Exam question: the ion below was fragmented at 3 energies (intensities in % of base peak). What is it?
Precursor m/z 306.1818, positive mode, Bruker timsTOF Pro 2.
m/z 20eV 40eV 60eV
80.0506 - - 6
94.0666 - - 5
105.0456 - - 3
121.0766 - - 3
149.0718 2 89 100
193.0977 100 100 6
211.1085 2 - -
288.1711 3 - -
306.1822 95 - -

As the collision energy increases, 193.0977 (C10H13N2O2+) gives way to 149.0718 (C8H9N2O+) as the dominant ion.
Q: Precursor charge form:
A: [M+H]+
Q: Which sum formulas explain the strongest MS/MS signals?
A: 193.0977 C10H13N2O2+; 149.0718 C8H9N2O+
Q: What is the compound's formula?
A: C16H23N3O3
Q: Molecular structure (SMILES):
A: CC1Cc2c(C(=O)N3CC(O)(C4CC4)C3)nn(C)c2C(C)O1
